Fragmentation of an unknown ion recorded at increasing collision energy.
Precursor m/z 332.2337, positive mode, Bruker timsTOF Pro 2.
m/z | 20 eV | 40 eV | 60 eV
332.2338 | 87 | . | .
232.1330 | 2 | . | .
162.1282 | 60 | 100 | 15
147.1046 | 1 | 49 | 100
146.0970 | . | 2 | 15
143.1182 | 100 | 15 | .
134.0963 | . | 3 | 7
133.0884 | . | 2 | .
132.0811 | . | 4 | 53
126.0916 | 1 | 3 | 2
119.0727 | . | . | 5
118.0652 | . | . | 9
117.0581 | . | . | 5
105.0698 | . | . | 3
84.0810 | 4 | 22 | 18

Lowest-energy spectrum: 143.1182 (C7H15N2O+) on top. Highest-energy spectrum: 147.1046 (C10H13N+) on top.
{"adduct": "[M+H]+", "fragments": "162.1282 C11H16N+, 147.1046 C10H13N+, 146.0970 C10H12N+, 143.1182 C7H15N2O+, 132.0811 C9H10N+, 84.0810 C5H10N+", "formula": "C19H29N3O2", "smiles": "c1c(CC)ccc(CC)c1NCC(=O)N1CCCC(NC(C)=O)C1"}
